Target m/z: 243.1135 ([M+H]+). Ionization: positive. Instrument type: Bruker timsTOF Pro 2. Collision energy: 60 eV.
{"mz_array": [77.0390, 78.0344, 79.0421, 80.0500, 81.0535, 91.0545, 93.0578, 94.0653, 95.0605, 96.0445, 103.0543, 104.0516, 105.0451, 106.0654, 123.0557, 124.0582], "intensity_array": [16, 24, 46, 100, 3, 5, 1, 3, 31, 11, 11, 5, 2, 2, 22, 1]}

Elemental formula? C14H14N2O2. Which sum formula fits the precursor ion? C14H15N2O2+. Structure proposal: O=C(NC(CO)c1ccccc1)c1ccncc1.
